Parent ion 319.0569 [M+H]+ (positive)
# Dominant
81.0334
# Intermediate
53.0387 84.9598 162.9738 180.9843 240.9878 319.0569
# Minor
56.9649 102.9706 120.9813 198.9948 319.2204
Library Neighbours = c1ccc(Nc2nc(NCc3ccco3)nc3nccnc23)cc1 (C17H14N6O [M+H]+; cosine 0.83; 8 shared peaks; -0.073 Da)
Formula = C15H14N2O2S2
Smiles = c12sc3nc(SC)n(Cc4ccco4)c(=O)c3c1CCC2
Instrument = Orbitrap ID-X
Collision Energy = stepped or merged NCE 15/20/60
